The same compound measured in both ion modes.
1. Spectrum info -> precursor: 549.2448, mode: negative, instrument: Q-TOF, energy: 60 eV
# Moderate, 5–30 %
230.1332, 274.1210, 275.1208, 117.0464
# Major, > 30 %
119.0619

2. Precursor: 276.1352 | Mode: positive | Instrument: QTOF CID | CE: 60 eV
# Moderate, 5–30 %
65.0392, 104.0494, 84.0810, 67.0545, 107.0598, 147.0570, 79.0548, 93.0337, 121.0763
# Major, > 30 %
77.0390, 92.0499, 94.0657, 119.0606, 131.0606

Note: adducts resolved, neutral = 275.1260 from 549.2448 as [2M-H]-; 275.1279 from 276.1352 as [M+H]+.
FORMULA	C14H17N3O3
FRAGMENTS	from the [M+H]+ precursor, 131.0606 C8H7N2+, 119.0606 C7H7N2+, 94.0657 C6H8N+, 92.0499 C6H6N+, 77.0390 C6H5+
SMILES	O=C(O)C1CCCN(C(=O)c2cncnc2C2CC2)C1
